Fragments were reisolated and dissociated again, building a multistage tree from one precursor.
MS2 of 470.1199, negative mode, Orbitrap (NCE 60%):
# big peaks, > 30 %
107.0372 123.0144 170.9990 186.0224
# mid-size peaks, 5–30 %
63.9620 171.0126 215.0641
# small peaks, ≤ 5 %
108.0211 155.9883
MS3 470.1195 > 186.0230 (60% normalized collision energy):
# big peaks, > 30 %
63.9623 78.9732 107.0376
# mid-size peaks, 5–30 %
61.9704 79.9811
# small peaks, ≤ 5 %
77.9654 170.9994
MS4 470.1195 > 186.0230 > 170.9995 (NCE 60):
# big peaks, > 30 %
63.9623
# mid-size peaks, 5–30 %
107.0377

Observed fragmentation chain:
C23H24N3O4S2- -(C16H16N2OS)-> C7H8NO3S- -(CH3)-> C6H5NO3S-
1. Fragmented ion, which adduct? [M-H]-
2. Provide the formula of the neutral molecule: C23H25N3O4S2
3. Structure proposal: COc1ccc(S(=O)(=O)NCCCC(=O)Nc2ccc(Sc3ccc(N)cc3)cc2)cc1
4. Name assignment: BI-6C9
